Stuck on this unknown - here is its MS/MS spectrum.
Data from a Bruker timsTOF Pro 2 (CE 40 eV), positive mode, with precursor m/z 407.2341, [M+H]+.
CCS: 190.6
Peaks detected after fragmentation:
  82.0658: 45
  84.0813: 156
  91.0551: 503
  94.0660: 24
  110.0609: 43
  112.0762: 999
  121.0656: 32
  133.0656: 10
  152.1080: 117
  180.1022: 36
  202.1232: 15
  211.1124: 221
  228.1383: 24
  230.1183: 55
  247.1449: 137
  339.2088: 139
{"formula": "C25H30N2O3", "name": "N-{2-[4-(benzyloxy)phenyl]ethyl}-1-cyclopropanecarbonylpiperidine-4-carboxamide", "smiles": "O=C(NCCc1ccc(OCc2ccccc2)cc1)C1CCN(C(=O)C2CC2)CC1"}
